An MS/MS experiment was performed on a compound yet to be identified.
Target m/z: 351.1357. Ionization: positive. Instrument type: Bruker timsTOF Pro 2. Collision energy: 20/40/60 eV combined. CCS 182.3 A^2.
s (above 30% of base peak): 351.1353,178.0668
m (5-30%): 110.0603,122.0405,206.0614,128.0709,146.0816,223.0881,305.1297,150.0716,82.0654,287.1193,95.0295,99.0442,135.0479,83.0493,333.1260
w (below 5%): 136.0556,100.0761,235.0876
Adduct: [M+H]+
What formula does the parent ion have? C17H20FN2O5+
Write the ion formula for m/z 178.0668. C10H9FNO+
Neutral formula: C17H19FN2O5
Anyone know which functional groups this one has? carboxylic acid; amide; lactam; alcohol; benzene ring; piperidine; aryl fluoride
Structure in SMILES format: O=C(C1CCN(c2ccc(F)cc2)C1=O)N1CCC(O)(C(=O)O)CC1
